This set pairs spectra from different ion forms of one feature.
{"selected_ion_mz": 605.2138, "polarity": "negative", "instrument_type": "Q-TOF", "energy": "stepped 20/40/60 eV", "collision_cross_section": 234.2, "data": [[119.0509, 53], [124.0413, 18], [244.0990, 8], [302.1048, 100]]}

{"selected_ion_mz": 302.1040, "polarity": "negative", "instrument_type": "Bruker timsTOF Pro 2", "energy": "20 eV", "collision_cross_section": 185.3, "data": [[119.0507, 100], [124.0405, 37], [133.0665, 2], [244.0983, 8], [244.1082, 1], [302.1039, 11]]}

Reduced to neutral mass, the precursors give 303.1105 from 605.2138 as [2M-H]-, 303.1113 from 302.1040 as [M-H]-.
formula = C16H17NO5
fragments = from the [M-H]- precursor, 244.0983 C14H14NO3-, 124.0405 C6H6NO2-, 119.0507 C8H7O-
smiles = O=C(NC(C)c1ccc(OCC(=O)O)cc1)c1coc(C)c1
